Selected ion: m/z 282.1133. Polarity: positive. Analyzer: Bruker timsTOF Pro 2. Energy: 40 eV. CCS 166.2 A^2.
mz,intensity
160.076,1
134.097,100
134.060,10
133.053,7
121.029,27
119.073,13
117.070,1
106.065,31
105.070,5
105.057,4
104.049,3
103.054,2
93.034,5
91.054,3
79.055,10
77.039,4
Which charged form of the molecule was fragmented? [M+H-NH3]+
Provide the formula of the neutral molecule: C17H18N2O3
Record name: 2-{[(3-ethylphenyl)carbamoyl]methoxy}benzamide
Give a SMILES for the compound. CCc1cccc(NC(=O)COc2ccccc2C(N)=O)c1
